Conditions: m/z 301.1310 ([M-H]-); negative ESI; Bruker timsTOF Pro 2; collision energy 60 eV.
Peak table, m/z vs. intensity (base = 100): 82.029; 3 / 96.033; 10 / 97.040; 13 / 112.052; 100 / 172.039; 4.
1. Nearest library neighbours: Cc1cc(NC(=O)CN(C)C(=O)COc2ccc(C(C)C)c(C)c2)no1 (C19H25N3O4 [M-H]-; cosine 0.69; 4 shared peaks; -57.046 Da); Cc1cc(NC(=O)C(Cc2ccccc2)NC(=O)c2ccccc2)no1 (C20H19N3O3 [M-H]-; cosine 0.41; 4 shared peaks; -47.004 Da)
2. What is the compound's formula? C15H18N4O3
3. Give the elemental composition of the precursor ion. C15H17N4O3-
4. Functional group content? amide; primary amine; benzene ring
5. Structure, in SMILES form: Cc1cc(NC(=O)CN(C)C(=O)C(N)c2ccccc2)no1
